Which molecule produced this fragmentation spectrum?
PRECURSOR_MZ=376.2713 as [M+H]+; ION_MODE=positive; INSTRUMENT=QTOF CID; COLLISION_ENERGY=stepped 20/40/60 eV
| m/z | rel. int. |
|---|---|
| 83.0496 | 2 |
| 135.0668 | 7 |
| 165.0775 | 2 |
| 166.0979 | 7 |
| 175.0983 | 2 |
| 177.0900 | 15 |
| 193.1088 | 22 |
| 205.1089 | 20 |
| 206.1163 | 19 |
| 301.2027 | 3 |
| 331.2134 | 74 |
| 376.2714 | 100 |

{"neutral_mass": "375.2634", "precursor_ion": "C20H34N5O2+", "fragments": "331.2134 C18H27N4O2+, 205.1089 C10H13N4O+, 193.1088 C9H13N4O+", "neutral_losses": "C2H7N (dimethylamine or ethylamine) to 331.2134", "formula": "C20H33N5O2", "rdbe": "7", "groups": "alcohol; tertiary amine; aniline nitrogen; pyrrolidine; pyrimidine", "smiles": "CN(C)CC1CC(O)CN1c1cc(NCC(C)(C)C2=CCOCC2)ncn1"}
